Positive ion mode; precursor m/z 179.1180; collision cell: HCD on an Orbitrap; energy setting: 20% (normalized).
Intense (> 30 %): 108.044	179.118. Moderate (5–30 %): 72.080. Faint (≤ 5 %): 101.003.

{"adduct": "[M+H]+", "formula": "C10H14N2O", "fragments": "108.044 C6H6NO+; 72.080 C4H10N+", "class": "Organoheterocyclic compounds > Pyridines and derivatives > Pyridinecarboxylic acids and derivatives", "smiles": "CCN(CC)C(=O)c1cccnc1", "name": "Nikethamide"}
